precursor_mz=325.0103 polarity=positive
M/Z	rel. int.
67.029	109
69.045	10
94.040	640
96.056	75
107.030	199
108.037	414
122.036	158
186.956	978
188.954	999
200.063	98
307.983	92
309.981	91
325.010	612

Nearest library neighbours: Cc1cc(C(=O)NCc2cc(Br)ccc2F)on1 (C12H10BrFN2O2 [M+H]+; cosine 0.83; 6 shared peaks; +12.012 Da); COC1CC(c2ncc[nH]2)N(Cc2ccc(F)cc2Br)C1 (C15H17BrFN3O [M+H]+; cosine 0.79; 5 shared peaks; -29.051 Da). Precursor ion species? [M+H]+. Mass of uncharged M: 324.0022. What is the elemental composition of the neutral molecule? C12H10BrFN4O. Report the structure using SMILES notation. Brc1ccc(F)c(CNC(=O)c2nccnc2N)c1. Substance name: 3-amino-N-[(5-bromo-2-fluorophenyl)methyl]pyrazine-2-carboxamide. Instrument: Bruker timsTOF Pro 2. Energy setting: stepped 20/40/60 eV. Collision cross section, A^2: 171.2.
